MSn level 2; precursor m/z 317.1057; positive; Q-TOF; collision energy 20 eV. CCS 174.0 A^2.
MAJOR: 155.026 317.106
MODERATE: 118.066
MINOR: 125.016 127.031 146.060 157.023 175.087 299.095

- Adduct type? [M+H]+
- What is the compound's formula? C17H17ClN2O2
- Detected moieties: amide; methoxy; benzene ring; pyridine; aryl chloride
- Structural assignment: COc1c(Cl)cccc1CNC(=O)C1CCc2cccnc21
